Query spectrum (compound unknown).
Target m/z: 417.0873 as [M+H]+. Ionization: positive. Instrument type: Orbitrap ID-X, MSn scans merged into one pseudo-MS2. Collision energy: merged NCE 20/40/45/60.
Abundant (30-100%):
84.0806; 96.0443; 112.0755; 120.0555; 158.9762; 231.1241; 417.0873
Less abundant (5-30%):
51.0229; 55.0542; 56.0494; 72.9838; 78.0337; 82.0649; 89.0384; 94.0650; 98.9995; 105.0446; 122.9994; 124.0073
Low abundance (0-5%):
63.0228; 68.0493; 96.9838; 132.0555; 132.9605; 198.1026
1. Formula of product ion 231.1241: C12H15N4O+
2. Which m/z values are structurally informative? 84.0806 = tetrahydropyridinium (piperidine type)
3. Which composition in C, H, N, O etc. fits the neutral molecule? C20H18Cl2N4O2
4. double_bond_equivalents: 13
5. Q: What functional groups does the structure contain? amide, benzene ring, pyridine, piperidine, aryl chloride
6. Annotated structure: O=C(Cc1ccc(Cl)c(Cl)c1)N1CCC(c2nc(-c3ccccn3)no2)CC1
